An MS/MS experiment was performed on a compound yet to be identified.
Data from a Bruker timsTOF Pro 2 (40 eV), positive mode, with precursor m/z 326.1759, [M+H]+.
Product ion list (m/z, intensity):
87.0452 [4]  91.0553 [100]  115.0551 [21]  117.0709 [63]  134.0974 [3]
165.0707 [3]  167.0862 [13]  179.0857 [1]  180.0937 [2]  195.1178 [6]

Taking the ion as [M+H]+, the neutral mass is 326.1759 - 1.0073 = 325.1686 Da.
Accurate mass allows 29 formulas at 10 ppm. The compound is C20H23NO3 (+2.6 ppm, 10 rings plus double bonds).
Which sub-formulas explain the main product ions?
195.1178 C15H15+, loss of C5H9NO3
167.0862 C13H11+, loss of C7H13NO3
117.0709 C9H9+, loss of C11H15NO3
115.0551 C9H7+, loss of C11H17NO3
91.0553 C7H7+, loss of C13H17NO3; benzyl/tropylium
87.0452 C4H7O2+, loss of C16H17NO
Proposed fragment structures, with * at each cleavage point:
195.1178 *C(C)C(c1ccccc1)c1ccccc1
167.0862 *C(c1ccccc1)c1ccccc1
87.0452 *C1COCCO1
Answer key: N-(1,1-diphenylpropan-2-yl)-1,4-dioxane-2-carboxamide (C20H23NO3); SMILES CC(NC(=O)C1COCCO1)C(c1ccccc1)c1ccccc1
